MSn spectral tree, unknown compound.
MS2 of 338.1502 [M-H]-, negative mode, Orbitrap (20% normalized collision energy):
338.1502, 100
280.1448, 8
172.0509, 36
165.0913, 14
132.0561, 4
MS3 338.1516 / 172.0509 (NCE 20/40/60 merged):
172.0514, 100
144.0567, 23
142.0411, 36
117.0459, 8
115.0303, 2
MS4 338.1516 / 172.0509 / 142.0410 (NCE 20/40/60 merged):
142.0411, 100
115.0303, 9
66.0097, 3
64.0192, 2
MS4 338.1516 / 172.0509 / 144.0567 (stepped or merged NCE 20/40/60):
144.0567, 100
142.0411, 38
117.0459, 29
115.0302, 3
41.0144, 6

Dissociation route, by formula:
C19H20N3O3-, minus C10H14O2 gives C9H6N3O-, minus CH2O gives C8H4N3-
C19H20N3O3-, minus C10H14O2 gives C9H6N3O-, minus CO gives C8H6N3-
- What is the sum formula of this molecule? C19H21N3O3
- Compound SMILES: CCCCOc1cccc(OCC(=O)Nc2nc3ccccc3[nH]2)c1
